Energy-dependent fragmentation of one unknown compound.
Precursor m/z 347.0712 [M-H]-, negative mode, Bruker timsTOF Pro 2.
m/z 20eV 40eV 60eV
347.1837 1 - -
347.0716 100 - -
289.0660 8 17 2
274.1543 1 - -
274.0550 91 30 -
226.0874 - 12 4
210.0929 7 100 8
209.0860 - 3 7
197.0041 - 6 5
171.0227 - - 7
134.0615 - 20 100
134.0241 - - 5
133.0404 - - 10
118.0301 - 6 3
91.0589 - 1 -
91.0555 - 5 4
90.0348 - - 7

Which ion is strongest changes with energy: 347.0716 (C16H15N2O5S-) at the low end, 134.0615 (C8H8NO-) at the high end.
FRAGMENTS	289.0660 C14H13N2O3S-; 274.0550 C14H12NO3S-; 210.0929 C14H12NO-; 134.0615 C8H8NO-
FORMULA	C16H16N2O5S
SMILES	O=S(=O)(NCC(=O)O)c1cccc(NC(=O)c2ccccc2C)c1
NAME	2-[3-(2-methylbenzamido)benzenesulfonamido]acetic acid
